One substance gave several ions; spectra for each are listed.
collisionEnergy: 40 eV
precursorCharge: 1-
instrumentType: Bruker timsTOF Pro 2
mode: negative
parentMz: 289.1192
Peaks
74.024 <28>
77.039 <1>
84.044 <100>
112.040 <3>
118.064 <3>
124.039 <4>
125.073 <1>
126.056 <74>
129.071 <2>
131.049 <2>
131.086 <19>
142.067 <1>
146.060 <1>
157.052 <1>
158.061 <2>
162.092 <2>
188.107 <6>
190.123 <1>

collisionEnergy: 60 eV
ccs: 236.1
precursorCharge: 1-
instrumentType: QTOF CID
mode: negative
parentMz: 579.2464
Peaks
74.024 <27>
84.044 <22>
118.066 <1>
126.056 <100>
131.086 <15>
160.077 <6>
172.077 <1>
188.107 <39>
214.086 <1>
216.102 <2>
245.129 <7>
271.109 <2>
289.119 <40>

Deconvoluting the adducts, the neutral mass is 290.1265 from 289.1192 as [M-H]-, 290.1268 from 579.2464 as [2M-H]-.
Deduce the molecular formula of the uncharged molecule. C15H18N2O4
What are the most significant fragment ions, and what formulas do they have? from the [2M-H]- precursor, 289.119 C15H17N2O4-; 188.107 C12H14NO-; 126.056 C6H8NO2-; 84.044 C4H6NO-; 74.024 C2H4NO2-
Give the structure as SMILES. c1ccccc1C1C(C(=O)NCC(=O)O)CCC(=O)N1C
